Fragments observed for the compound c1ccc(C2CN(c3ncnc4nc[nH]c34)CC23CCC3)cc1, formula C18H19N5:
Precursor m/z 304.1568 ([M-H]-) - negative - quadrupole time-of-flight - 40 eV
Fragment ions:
M/Z	INTENSITY
276.127	1000
274.111	387
133.039	385
304.158	319
184.062	40
260.094	36
146.047	33
132.031	29
261.101	25
172.063	24
118.027	23
160.062	23
117.020	21
